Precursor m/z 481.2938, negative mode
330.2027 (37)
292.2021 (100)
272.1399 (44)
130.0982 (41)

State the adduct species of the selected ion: [M-H]-
Formula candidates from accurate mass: C25H46Cl2F2N2 (+1.0 ppm), C26H38N6O3 (+1.1 ppm), C23H45ClF2N4S (-2.2 ppm), C25H48ClFO3S (+2.9 ppm), C26H38F4N4 (-4.5 ppm); 48 CHNOPSFCl formulas within 5 ppm
Composition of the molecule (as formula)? C26H38N6O3
Structural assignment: NC(=O)C(Cc1ccccc1)NC(=O)C(CCCN=C(N)N)NC(=O)C12CC3CC(CC(C3)C1)C2
Instrument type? Orbitrap ID-X
CE: NCE 60%
